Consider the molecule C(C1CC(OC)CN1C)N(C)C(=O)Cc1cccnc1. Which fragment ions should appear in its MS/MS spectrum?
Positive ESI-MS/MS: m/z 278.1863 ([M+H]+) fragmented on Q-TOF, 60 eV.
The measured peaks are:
65.039 (8), 79.055 (7), 80.050 (39), 81.058 (34), 82.065 (29), 84.082 (16), 92.050 (100), 93.059 (17), 94.065 (46), 96.081 (41), 120.045 (83), 128.108 (10)
